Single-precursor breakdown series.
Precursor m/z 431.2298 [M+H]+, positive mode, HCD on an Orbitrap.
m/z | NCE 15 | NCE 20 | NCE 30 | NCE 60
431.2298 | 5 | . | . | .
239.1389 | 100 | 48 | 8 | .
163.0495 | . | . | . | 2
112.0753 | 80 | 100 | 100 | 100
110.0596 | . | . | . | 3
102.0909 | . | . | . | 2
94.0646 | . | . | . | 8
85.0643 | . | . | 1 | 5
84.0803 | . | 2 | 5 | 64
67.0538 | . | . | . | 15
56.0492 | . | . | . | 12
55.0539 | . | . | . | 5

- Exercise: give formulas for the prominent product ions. 112.0753 C6H10NO+, 84.0803 C5H10N+, 67.0538 C5H7+, 56.0492 C3H6N+
- Molecular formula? C22H30N4O5
- What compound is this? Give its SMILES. CCOc1ccc(-c2noc(N3CCC(C(=O)NCC4CCCO4)CC3)n2)cc1OC
- Annotated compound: 1-[3-(4-ETHOXY-3-METHOXYPHENYL)-1,2,4-OXADIAZOL-5-YL]-N-[(OXOLAN-2-YL)METHYL]PIPERIDINE-4-CARBOXAMIDE
